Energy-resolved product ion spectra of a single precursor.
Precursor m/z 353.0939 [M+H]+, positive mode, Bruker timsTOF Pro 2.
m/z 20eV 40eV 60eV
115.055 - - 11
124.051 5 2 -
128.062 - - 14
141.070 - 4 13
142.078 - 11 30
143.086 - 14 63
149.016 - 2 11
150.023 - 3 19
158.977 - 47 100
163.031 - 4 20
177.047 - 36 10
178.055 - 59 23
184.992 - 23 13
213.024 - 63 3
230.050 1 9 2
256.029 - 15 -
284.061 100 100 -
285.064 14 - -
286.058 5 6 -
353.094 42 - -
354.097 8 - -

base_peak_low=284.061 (C14H16Cl2NO+); base_peak_high=158.977 (C7H5Cl2+)
Formula: C16H18Cl2N4O
Suggested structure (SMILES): O=C(CCn1cncn1)N1CCC(c2c(Cl)cccc2Cl)CC1
